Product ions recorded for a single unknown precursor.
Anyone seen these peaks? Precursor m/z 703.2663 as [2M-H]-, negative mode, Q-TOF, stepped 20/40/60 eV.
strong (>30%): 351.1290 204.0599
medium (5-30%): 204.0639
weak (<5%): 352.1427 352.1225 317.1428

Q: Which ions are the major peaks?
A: 351.1290 C19H19N4OS-, 204.0599 C10H10N3S-
Q: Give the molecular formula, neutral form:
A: C19H20N4OS
Q: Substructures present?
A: amide; thioether; benzene ring
Q: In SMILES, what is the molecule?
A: C(Cc1ccccc1)(Sc1nnc(-c2ccc(CC)cc2)[nH]1)C(N)=O
